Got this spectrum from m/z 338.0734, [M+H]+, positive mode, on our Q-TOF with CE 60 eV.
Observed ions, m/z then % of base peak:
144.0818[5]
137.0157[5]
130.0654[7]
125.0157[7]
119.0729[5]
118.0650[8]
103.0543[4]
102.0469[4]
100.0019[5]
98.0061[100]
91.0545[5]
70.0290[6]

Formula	C15H16ClN3O2S
Name	2-(2-chlorophenyl)-N-[(1,3-thiazol-2-yl)methyl]morpholine-4-carboxamide
Smiles	O=C(NCc1nccs1)N1CCOC(c2ccccc2Cl)C1
